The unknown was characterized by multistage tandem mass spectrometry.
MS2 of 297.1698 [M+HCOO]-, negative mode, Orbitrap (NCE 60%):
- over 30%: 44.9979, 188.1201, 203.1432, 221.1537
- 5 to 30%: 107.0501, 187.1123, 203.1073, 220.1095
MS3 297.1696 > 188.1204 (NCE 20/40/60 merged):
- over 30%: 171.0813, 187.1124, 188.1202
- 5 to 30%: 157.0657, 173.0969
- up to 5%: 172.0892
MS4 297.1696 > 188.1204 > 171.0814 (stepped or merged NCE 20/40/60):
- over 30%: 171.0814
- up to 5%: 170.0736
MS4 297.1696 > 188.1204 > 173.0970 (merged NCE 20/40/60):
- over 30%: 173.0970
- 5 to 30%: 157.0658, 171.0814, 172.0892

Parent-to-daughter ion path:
C16H25O5- -(C3H9O4)-> C13H16O- -(CH5)-> C12H11O-
C16H25O5- -(C3H9O4)-> C13H16O- -(CH3)-> C12H13O-
Which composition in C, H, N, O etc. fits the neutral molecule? C15H24O3. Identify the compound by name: 2alpha,11-dihydroxy-6-oxodrim-7-ene. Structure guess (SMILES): CC1=CC(=O)C2C(C)(C)CC(O)CC2(C)C1CO.
